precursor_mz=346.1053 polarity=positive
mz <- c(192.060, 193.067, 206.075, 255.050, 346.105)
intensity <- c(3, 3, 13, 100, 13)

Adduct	[M+H]+
Candidate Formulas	C12H22F2NO4PS (+1.5 ppm), C17H19N3OS2 (+3.1 ppm), C11H22Cl2FN5S (+6.7 ppm), C18H20NO2PS (+8.1 ppm), C15H21Cl2N3O2 (-8.9 ppm); 82 CHNOPSFCl formulas within 10 ppm
Formula	C17H19N3OS2
Smiles	Cc1nc(NCCS(=O)Cc2ccccc2)c2c(C)csc2n1
Instrument	Bruker timsTOF Pro 2
Collision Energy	20 eV
Ccs	178.3
